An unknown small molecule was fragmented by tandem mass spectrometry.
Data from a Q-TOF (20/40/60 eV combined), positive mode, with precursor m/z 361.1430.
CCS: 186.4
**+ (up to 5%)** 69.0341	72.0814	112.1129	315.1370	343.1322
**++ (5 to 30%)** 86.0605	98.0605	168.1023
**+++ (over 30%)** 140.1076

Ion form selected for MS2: [M+H]+
Neutral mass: 360.1353
Give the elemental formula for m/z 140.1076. C8H14NO+
Predicted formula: C18H21ClN4O2
Substructures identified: amide; lactam; benzene ring; pyrazole; aryl chloride
Enter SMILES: CC(C)C(C(=O)Nc1ccn(-c2ccccc2Cl)n1)N1CCCC1=O
